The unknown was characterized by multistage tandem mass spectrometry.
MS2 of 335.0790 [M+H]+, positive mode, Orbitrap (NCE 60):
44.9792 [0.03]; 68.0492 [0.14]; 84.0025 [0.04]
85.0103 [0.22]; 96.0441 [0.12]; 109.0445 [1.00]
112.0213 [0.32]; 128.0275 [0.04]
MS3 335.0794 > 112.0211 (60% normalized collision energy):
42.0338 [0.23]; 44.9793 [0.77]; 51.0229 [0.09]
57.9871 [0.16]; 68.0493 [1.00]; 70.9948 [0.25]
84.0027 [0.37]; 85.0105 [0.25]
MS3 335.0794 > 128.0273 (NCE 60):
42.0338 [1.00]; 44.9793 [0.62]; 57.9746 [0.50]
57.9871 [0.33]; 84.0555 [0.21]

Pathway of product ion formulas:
C15H16FN4S2+ -(C10H10FN3S)-> C5H6NS+
C15H16FN4S2+ -(C11H10FNS)-> C4H6N3S+
{"formula": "C15H15FN4S2", "smiles": "Cc1nnc(SCc2ccccc2F)n1NCc1cccs1"}
